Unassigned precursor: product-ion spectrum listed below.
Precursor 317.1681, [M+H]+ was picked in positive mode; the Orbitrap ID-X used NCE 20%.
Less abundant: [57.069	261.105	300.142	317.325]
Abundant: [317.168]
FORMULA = C18H24N2OS
GROUPS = phenol, nitrile, benzene ring
SMILES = CC(C)(C)c1cc(C=C(C#N)C(N)=S)cc(C(C)(C)C)c1O
NAME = Tyrphostin AG 879
